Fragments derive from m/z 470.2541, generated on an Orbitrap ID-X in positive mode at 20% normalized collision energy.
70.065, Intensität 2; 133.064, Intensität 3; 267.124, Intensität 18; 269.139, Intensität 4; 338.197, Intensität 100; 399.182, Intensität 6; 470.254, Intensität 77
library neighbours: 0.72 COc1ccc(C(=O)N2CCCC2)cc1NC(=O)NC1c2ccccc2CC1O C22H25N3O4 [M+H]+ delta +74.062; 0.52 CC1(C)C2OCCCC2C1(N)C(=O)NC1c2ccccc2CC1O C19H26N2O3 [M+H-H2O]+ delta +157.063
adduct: [M+H]+
candidate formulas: C28H31N5O2 (-2.0 ppm), C19H39N3O8S (+2.2 ppm), C21H36N5O5P (+3.0 ppm), C21H44NO4PS2 (+4.0 ppm); 55 CHNOPSFCl formulas within 5 ppm
formula: C28H31N5O2
precursor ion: C28H32N5O2+
fragments: 399.182 C24H23N4O2+; 338.197 C19H24N5O+; 269.139 C15H17N4O+; 267.124 C15H15N4O+
neutral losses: C4H9N (pyrrolidine) to 399.182
class: Organoheterocyclic compounds / Pyrrolopyrimidines
smiles: CC1(C)C(=O)N(C2CCc3c(O)cccc32)c2nc(Nc3cccc(CN4CCCC4)c3)ncc21
